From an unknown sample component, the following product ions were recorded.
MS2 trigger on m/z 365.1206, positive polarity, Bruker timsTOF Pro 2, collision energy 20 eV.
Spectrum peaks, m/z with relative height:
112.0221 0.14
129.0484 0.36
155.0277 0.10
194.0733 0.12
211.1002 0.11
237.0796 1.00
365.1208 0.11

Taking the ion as [M+H]+, the neutral mass is 365.1206 - 1.0073 = 364.1133 Da.
Of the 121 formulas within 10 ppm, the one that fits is C17H21ClN4OS (+2.4 ppm, RDBE 9).
Breaking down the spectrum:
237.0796 C12H14ClN2O+, loss of C5H8N2S
211.1002 C11H16ClN2+, loss of C6H6N2OS
194.0733 C11H13ClN+, loss of C6H9N3OS
155.0277 C6H7N2OS+, loss of C11H15ClN2
129.0484 C5H9N2S+, loss of C12H13ClN2O
112.0221 C5H6NS+, loss of C12H16ClN3O
Fragmentation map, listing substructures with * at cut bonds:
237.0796 *C(=O)NC1CCCN(c2ccccc2Cl)C1
211.1002 *NC1CCCN(c2ccccc2Cl)C1
194.0733 *C1CCCN(c2ccccc2Cl)C1
155.0277 *C(=O)NCc1ncc(C)s1
Identified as Cc1cnc(CNC(=O)NC2CCCN(c3ccccc3Cl)C2)s1 (molecular formula C17H21ClN4OS).
